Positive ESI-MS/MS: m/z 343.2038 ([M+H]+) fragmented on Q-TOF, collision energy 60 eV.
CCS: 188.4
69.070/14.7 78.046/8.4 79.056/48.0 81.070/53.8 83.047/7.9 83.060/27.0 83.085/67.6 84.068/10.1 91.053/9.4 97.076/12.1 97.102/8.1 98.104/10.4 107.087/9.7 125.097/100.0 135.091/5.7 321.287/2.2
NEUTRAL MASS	342.1977
FORMULA	C17H30N2O3S
FRAGMENTS	125.097 C8H13O+; 83.085 C6H11+; 83.060 C4H7N2+; 81.070 C6H9+; 79.056 C6H7+
SMILES	CCCCC1(C(=O)N2CCN(C3CCS(=O)(=O)CC3)CC2)CC1
NAME	4-[4-(1-butylcyclopropanecarbonyl)piperazin-1-yl]-1lambda6-thiane-1,1-dione
